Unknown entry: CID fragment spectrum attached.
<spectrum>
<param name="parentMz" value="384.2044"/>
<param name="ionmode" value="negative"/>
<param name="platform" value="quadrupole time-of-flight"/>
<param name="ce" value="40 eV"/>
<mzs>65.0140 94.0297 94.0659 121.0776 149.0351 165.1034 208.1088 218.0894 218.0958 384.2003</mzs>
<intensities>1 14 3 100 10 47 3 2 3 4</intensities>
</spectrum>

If [M-H]- is correct, the neutral compound is 384.2044 + 1.0073 = 385.2117 Da.
Neutral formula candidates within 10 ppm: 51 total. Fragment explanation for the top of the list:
C11H29FN9O3P +0.5 ppm, 100%
C20H27N5O3 +0.7 ppm, 100%
C14H28N9O2P +3.4 ppm, 100%
Equal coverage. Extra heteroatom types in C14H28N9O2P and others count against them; C20H27N5O3 stands (+0.7 ppm, RDBE 10).
Interpreting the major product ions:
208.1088 C10H14N3O2-, loss of C10H12N2O
165.1034 C9H13N2O-, loss of C11H13N3O2
149.0351 C7H5N2O2-, loss of C13H21N3O
121.0776 C7H9N2-, loss of C13H17N3O3
94.0659 C6H8N-, loss of C14H18N4O3
Give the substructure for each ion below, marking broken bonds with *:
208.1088 *NC(=O)c1c2c(nn1C)C(C)OC(C)C2
165.1034 *c1c2c(nn1C)C(C)OC(C)C2
94.0659 *Cc1cccnc1*
Pretty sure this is CC1Cc2c(nn(C)c2C(=O)NCc2cccnc2N2CCOCC2)C(C)O1 - formula checks out as C20H27N5O3.
